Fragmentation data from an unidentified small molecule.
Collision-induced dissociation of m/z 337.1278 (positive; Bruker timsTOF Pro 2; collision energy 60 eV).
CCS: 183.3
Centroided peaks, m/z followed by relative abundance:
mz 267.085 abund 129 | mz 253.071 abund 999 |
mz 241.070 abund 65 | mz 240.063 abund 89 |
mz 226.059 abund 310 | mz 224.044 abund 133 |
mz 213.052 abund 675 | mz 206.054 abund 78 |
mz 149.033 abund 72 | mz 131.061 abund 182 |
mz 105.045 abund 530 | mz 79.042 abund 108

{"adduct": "[M+H]+", "formula": "C16H15F3N4O", "smiles": "OC12CCN(c3cc(C(F)(F)F)nc(-c4ccncc4)n3)CC1C2"}
